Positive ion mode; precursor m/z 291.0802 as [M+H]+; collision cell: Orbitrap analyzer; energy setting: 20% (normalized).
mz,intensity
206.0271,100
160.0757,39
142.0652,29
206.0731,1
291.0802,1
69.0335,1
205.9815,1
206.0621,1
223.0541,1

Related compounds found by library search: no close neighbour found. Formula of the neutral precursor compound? C14H14N2O3S. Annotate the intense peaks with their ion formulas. 206.0271 C10H8NO2S+; 142.0652 C10H8N+. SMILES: O=C(NS(=O)(=O)Cc1cccc2cccnc12)C1CC1.
